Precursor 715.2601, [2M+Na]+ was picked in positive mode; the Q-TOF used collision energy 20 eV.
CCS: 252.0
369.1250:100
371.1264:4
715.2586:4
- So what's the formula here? C18H22N2O3S
